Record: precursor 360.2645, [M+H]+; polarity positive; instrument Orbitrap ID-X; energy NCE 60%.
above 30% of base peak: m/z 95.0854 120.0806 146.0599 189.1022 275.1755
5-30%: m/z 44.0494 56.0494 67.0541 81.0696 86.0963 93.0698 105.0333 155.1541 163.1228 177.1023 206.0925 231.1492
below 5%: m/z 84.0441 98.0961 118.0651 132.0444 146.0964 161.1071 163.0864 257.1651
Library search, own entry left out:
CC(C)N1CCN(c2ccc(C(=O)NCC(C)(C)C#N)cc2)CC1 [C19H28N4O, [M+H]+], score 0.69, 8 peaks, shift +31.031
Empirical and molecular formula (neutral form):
C21H33N3O2
Canonical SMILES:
C1CN(C(C)C)CCN1c1ccc(C(=O)NCC2CCCCC2O)cc1
